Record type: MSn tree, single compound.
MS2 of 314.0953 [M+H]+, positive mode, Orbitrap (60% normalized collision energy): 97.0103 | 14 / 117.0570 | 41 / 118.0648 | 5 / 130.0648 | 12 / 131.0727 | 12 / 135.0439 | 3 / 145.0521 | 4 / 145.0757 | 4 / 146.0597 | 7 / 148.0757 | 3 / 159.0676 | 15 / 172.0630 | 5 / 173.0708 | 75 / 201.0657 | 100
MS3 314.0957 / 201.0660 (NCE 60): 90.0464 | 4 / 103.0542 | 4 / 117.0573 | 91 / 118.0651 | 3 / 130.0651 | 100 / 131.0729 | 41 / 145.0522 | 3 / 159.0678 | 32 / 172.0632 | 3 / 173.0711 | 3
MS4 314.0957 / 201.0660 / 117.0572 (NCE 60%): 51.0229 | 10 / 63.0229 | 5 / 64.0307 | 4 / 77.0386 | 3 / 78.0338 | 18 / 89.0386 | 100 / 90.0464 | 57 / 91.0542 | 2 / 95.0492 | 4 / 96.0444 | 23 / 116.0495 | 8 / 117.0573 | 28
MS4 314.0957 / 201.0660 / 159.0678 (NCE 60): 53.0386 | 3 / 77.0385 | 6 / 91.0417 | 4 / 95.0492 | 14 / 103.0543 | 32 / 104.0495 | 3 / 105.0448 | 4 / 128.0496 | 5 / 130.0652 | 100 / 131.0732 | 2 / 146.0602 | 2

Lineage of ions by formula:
C16H16N3O2S+, minus C5H7NS gives C11H9N2O2+, minus C3H2NO2 gives C8H7N+
C16H16N3O2S+, minus C5H7NS gives C11H9N2O2+, minus CNO gives C10H9NO+
formula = C16H15N3O2S
smiles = O=C(NCc1ccnc(-c2ccco2)c1)NCc1cccs1
